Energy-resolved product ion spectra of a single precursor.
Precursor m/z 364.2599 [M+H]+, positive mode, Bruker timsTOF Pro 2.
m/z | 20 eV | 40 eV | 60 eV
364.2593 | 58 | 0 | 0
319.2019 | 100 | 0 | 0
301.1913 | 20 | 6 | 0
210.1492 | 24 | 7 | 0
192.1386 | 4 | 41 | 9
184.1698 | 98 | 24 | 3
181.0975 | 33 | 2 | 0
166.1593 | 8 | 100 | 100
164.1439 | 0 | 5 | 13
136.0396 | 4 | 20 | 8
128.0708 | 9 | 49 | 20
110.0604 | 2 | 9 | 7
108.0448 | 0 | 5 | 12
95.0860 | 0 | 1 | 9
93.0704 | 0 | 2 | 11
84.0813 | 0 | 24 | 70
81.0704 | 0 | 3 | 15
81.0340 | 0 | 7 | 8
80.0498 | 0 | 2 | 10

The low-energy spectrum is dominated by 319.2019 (C18H27N2O3+), the high-energy spectrum by 166.1593 (C11H20N+).
Fragments: 319.2019 C18H27N2O3+; 301.1913 C18H25N2O2+; 210.1492 C12H20NO2+; 192.1386 C12H18NO+; 184.1698 C11H22NO+; 181.0975 C9H13N2O2+; 166.1593 C11H20N+; 164.1439 C11H18N+
Formula: C20H33N3O3
Smiles: CN(C)C(CNC(=O)N1CCCCC1C1CCCCC1O)c1ccco1
